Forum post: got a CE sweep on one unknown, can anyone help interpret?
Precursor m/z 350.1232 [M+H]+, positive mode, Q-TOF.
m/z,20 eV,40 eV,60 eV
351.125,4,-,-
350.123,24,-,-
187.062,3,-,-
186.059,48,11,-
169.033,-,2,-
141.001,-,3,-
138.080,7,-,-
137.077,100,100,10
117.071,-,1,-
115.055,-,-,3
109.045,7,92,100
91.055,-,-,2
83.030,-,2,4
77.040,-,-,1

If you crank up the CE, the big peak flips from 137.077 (C9H10F+) to 109.045 (C7H6F+).
{"fragments": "137.077 C9H10F+; 109.045 C7H6F+", "formula": "C18H20FNO3S", "smiles": "O=C(NCCS(=O)(=O)c1ccccc1)C(C)(C)c1ccccc1F"}
